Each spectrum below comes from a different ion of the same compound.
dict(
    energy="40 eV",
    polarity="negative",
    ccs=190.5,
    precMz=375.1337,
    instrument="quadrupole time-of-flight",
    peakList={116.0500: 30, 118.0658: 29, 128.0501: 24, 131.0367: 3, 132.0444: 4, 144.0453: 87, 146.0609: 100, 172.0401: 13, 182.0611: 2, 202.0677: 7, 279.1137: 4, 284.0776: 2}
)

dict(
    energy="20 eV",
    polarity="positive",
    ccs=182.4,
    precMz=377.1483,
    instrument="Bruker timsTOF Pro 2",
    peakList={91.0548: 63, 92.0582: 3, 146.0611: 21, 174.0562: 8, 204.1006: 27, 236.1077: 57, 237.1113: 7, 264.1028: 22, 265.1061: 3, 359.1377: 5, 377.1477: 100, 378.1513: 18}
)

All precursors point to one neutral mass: 376.1410 from 375.1337 as [M-H]-; 376.1410 from 377.1483 as [M+H]+.
FORMULA: C20H19F3N2O2
FRAGMENTS: from the [M-H]- precursor, 146.0609 C9H8NO-, 144.0453 C9H6NO-, 128.0501 C9H6N-, 118.0658 C8H8N-, 116.0500 C8H6N-
SMILES: O=C1Nc2ccccc2C1CC(=O)N(CCC(F)(F)F)Cc1ccccc1
